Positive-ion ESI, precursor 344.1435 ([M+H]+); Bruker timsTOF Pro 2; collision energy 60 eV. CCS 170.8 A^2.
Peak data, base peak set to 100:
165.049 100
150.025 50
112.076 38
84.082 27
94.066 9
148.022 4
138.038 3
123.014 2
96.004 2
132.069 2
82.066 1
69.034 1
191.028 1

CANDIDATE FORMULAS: C10H23ClFN7OS (+1.4 ppm), C18H21N3O2S (+2.3 ppm), C15H17N7O3 (-8.9 ppm); 60 CHNOPSFCl formulas within 10 ppm
FORMULA: C18H21N3O2S
SMILES: Cn1c(=NC(=O)C2CCN(C(=O)C3CC3)CC2)sc2ccccc21
